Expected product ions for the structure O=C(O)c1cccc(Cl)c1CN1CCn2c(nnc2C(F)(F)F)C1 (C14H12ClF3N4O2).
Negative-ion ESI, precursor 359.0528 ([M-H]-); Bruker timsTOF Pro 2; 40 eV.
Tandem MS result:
289.047 ... 11
189.039 ... 26
184.052 ... 9
163.024 ... 4
162.028 ... 39
149.020 ... 100
125.016 ... 73
121.013 ... 4
